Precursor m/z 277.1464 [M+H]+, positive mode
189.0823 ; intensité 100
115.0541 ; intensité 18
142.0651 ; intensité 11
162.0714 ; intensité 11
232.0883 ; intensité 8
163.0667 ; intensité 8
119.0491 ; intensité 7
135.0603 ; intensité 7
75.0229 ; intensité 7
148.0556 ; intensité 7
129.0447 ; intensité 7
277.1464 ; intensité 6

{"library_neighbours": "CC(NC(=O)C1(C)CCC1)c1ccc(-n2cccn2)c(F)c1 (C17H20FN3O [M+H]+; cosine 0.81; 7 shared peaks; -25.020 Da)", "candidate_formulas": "C6H19ClF2N8 (+0.7 ppm), C13H24O4S (-1.5 ppm), C14H17FN4O (+1.8 ppm), C13H22ClFN2O (-4.9 ppm); 8 CHNOPSFCl formulas within 5 ppm", "formula": "C14H17FN4O", "fragments": "232.0883 C12H11FN3O+, 189.0823 C11H10FN2+, 163.0667 C9H8FN2+, 148.0556 C9H7FN+, 75.0229 C6H3+", "smiles": "CCNC(=O)NC(C)c1ccc(-n2cccn2)c(F)c1", "instrument": "Orbitrap ID-X, MSn scans merged into one pseudo-MS2", "collision_energy": "NCE 15/20/40/60 merged"}
